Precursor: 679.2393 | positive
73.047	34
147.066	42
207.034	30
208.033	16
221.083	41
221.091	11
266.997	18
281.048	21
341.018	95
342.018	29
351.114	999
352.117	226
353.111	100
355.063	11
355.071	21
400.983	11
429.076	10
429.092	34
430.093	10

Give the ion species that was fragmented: [2M+Na]+. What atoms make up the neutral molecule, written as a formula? C18H20N2O2S. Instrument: Bruker timsTOF Pro 2. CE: stepped 20/40/60 eV. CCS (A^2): 240.0.
